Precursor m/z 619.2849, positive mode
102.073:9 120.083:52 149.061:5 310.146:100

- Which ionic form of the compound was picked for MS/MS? [2M+H]+
- Which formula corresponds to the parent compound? C16H20FNO4
- Assign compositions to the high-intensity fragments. 120.083 C5H11FNO+; 102.073 C5H9FN+
- Calculate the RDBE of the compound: 7
- Any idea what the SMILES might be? O=C(CCc1ccc2c(c1)OCCO2)N1CC(F)CC1CO
- Instrument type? Bruker timsTOF Pro 2
- Which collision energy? 40 eV
- CCS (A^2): 242.7
